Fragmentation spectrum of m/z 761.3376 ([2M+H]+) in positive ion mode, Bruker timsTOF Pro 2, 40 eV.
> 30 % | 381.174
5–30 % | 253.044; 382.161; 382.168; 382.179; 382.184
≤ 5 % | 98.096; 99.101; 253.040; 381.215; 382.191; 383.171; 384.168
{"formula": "C21H24N4OS", "fragments": "381.174 C21H25N4OS+, 253.044 C14H9N2OS+, 98.096 C6H12N+", "groups": "amide, tertiary amine, benzene ring, piperidine, thiophene, pyrazole", "smiles": "CN1CCC(N(C)C(=O)c2cn(-c3ccccc3)nc2-c2cccs2)CC1"}
